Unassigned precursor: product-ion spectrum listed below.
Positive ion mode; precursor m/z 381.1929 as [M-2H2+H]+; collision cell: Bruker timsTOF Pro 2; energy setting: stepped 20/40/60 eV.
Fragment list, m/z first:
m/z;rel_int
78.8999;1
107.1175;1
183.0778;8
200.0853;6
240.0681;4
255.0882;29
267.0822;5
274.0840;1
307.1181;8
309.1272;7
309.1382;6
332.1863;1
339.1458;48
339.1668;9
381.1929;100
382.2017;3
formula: C21H28N4O3
name: N-{1-[(oxolan-3-yl)methyl]-1H-pyrazol-5-yl}-6-propoxy-1,2,3,4-tetrahydroisoquinoline-2-carboxamide
smiles: CCCOc1ccc2c(c1)CCN(C(=O)Nc1ccnn1CC1CCOC1)C2
